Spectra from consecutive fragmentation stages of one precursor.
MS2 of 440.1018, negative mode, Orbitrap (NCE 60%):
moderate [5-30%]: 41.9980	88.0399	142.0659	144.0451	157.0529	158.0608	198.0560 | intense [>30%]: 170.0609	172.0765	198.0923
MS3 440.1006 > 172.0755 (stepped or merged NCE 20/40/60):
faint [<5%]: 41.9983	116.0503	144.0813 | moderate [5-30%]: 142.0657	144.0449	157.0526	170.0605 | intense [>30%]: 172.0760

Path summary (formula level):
C22H19ClN3O5- -(C11H9ClN2O4)-> C11H10NO-
Q: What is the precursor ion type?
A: [M-H]-
Q: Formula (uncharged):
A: C22H20ClN3O5
Q: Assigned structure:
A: CC(NC(=O)C(Cc1cc(=O)[nH]c2ccccc12)NC(=O)c1ccc(Cl)cc1)C(=O)O
